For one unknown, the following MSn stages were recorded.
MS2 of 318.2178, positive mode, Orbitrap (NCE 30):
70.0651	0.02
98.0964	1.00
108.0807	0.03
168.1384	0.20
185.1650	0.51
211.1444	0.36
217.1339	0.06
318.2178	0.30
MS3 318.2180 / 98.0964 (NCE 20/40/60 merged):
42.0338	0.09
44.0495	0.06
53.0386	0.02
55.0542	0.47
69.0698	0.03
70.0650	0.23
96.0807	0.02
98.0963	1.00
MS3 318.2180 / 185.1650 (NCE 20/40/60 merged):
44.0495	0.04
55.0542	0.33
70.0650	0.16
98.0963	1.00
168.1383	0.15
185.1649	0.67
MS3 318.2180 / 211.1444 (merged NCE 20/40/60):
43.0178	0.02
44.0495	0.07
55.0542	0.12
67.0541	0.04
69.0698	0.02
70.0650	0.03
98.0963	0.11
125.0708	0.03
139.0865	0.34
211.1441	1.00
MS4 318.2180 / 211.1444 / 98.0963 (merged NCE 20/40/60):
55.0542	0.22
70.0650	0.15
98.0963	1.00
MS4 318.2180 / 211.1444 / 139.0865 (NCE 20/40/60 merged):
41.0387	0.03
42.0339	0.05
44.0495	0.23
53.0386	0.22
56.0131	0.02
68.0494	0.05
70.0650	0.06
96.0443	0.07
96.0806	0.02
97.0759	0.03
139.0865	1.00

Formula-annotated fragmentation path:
C18H28N3O2+, minus C12H16N2O2 gives C6H12N+
C18H28N3O2+, minus C8H7NO gives C10H21N2O+
C18H28N3O2+, minus C7H9N gives C11H19N2O2+, minus C5H7NO2 gives C6H12N+
C18H28N3O2+, minus C7H9N gives C11H19N2O2+, minus C4H8O gives C7H11N2O+
1. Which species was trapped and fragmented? [M+H]+
2. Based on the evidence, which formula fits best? C18H27N3O2
3. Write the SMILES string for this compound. Cc1cccc(NC(=O)NC2CCN(CC3CCOC3)CC2)c1
